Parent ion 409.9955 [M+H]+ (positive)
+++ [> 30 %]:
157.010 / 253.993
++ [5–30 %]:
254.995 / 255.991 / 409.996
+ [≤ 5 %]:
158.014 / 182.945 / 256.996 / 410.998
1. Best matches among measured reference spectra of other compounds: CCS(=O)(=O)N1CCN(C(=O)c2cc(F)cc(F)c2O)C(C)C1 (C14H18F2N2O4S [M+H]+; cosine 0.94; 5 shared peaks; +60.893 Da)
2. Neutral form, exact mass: 408.9874
3. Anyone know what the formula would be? C16H10BrF2N3O3
4. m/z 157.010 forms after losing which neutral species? C9H8BrN3O
5. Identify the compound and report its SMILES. O=C(NCc1noc(-c2cccc(Br)c2)n1)c1c(O)cc(F)cc1F
6. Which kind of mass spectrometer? Bruker timsTOF Pro 2
7. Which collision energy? 20 eV
8. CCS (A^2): 183.1
